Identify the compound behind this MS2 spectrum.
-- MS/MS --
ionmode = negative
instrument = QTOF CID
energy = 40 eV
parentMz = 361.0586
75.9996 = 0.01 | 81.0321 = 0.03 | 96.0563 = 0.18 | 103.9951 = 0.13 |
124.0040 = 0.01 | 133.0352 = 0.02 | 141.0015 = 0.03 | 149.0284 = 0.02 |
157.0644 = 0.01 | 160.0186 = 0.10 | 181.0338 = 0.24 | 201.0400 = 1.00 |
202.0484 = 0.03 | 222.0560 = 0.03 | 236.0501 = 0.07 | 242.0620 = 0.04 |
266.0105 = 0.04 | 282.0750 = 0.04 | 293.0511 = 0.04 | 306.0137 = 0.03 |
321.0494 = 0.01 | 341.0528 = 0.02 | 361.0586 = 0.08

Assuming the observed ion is [M-H]-, M is 361.0586 + 1.0073 = 362.0659 Da.
Accurate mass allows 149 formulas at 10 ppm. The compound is C13H13F3N4O3S (-0.5 ppm, 8 rings plus double bonds).
Fragment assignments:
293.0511 C12H10FN4O2S-, loss of CH2F2O
266.0105 C9H7F3NO3S-, loss of C4H5N3
236.0501 C10H10N3O2S-, loss of C3H2F3NO
160.0186 C4H6N3O2S-, loss of C9H6F3NO
141.0015 C6H5O2S-, loss of C7H7F3N4O
103.9951 C3F2NO-, loss of C10H12FN3O2S
96.0563 C4H6N3-, loss of C9H6F3NO3S
Q: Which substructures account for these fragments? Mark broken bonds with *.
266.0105 *S(=O)(=O)c1cccc(C(=O)NCC(F)(F)F)c1
236.0501 *c1cccc(S(=O)(=O)Nc2ccn(C)n2)c1
160.0186 *S(=O)(=O)Nc1ccn(C)n1
141.0015 *c1cccc(S(*)(=O)=O)c1
Structure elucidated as c1ccc(S(=O)(=O)Nc2ccn(C)n2)cc1C(=O)NCC(F)(F)F; its formula is C13H13F3N4O3S.
